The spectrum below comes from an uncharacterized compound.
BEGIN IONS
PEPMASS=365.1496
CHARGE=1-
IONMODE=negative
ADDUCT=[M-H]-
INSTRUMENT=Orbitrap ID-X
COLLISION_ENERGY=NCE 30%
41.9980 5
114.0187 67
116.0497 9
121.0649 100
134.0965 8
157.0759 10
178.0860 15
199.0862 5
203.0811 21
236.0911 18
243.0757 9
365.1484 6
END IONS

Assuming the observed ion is [M-H]-, M is 365.1496 + 1.0073 = 366.1569 Da.
Only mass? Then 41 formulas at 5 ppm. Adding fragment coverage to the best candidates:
C15H23N6O3P -0.1 ppm, 93%
C14H19FN8O3 +1.3 ppm, 93%
C11H20F2N8O4 -1.9 ppm, 88%
C21H22N2O4 -3.0 ppm, 100%
Of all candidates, C21H22N2O4 explains the product ions best (-3.0 ppm, RDBE 12).
Fragment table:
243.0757 C13H11N2O3-, loss of C8H10O
236.0911 C12H14NO4-, loss of C9H7N
203.0811 C11H11N2O2-, loss of C10H10O2
178.0860 C10H12NO2-, loss of C11H9NO2
157.0759 C10H9N2-, loss of C11H12O4
121.0649 C8H9O-, loss of C13H12N2O3
114.0187 C4H4NO3-, loss of C17H17NO
Interpreted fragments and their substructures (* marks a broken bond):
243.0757 *CC(=O)NC(Cc1c[nH]c2ccccc12)C(=O)O
236.0911 *C(NC(=O)COc1cc(C)ccc1C)C(=O)O
203.0811 *NC(Cc1c[nH]c2ccccc12)C(=O)O
178.0860 *NC(=O)COc1cc(C)ccc1C
These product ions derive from Cc1ccc(C)c(OCC(=O)NC(Cc2c[nH]c3ccccc23)C(=O)O)c1, molecular formula C21H22N2O4.
